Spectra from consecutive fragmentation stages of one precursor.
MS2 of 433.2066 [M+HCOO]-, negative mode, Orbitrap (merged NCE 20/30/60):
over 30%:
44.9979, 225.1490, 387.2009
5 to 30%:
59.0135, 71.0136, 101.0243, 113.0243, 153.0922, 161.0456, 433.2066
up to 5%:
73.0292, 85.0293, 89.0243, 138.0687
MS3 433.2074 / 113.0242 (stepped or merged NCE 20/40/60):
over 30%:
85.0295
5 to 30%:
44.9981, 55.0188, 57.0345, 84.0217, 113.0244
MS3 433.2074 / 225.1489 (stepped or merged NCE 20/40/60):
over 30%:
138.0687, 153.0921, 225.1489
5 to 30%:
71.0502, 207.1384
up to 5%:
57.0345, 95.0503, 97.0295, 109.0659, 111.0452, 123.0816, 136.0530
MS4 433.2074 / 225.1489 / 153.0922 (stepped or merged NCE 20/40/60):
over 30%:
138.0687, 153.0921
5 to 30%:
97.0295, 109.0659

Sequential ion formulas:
C20H33O10-, minus C15H28O7 gives C5H5O3-
C20H33O10-, minus C7H12O7 gives C13H21O3-, minus C4H8O gives C9H13O2-
{"formula": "C19H32O8", "smiles": "C1C(=O)CC(C)(C)C(O)(C=CC(C)OC2OC(CO)C(O)C(O)C2O)C1C", "name": "Dihydroroseoside"}
